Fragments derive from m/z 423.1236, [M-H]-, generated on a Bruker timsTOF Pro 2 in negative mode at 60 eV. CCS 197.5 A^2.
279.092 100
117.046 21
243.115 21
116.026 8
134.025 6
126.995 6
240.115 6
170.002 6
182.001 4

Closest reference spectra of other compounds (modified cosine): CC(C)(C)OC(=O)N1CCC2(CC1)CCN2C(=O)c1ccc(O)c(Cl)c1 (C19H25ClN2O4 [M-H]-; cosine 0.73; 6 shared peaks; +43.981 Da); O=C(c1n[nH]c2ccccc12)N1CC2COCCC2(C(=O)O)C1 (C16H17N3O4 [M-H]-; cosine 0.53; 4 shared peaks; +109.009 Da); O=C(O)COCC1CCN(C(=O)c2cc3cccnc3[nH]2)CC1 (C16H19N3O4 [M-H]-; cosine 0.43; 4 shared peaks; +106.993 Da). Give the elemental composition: C22H21ClN4O3. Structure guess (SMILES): O=C(c1cc(O)cc(Cl)c1)N1CCC2C1CCCN2C(=O)c1n[nH]c2ccccc12.
